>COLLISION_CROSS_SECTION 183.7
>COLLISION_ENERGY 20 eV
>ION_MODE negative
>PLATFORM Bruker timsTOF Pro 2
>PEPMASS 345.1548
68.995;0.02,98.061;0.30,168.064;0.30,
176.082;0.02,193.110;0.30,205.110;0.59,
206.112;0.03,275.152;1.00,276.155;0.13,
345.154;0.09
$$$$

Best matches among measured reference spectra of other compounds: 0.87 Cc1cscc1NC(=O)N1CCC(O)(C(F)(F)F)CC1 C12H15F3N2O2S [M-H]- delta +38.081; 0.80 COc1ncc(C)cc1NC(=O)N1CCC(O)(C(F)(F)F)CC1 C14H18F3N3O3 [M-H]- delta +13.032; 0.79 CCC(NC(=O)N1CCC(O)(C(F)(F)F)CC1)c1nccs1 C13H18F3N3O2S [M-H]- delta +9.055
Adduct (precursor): [M-H]-
What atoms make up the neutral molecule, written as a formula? C15H21F3N4O2
Compound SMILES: CC(C1CC1)n1cc(NC(=O)N2CCC(O)(C(F)(F)F)CC2)cn1
